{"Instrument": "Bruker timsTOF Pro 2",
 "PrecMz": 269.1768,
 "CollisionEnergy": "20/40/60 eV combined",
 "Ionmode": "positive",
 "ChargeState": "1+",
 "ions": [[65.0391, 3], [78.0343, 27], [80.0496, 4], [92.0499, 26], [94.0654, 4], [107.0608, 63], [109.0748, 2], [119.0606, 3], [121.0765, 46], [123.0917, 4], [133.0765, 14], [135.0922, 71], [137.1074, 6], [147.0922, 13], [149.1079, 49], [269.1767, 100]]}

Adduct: [M+H]+
Neutral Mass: 268.1688
Formula: C16H20N4
Name: 1-(6-methylpyridin-2-yl)-4-(pyridin-2-yl)-1,4-diazepane
Smiles: Cc1cccc(N2CCCN(c3ccccn3)CC2)n1
